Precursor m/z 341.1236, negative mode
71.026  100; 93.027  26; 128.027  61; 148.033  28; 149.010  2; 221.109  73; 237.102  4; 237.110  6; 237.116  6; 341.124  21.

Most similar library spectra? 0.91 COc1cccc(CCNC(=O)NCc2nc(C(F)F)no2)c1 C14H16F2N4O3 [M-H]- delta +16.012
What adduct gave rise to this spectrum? [M-H]-
Computed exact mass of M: 342.1304
Formula: C15H17F3N4O2
Identify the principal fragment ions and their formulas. 221.109 C12H14FN2O-, 148.033 C4H4F2N3O-, 128.027 C4H3FN3O-, 93.027 C2H3F2N2-, 71.026 C2H3N2O-
How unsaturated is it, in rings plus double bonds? 8
What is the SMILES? CC(C)(CNC(=O)NCc1nc(C(F)F)no1)c1ccc(F)cc1
Which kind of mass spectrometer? Bruker timsTOF Pro 2
Which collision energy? stepped 20/40/60 eV
CCS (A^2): 171.5
